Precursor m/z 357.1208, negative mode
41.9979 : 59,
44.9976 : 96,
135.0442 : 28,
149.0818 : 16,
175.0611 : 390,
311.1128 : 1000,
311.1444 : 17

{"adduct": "[M+HCOO]-", "formula": "C16H16N4O3", "diagnostic_ions": "41.9979 = cyanate", "smiles": "O=C(Cc1ccc2c(c1)OCO2)N1CC(Nc2ccncn2)C1", "name": "2-(2H-1,3-benzodioxol-5-yl)-1-{3-[(pyrimidin-4-yl)amino]azetidin-1-yl}ethan-1-one", "instrument": "Orbitrap ID-X", "collision_energy": "NCE 15"}
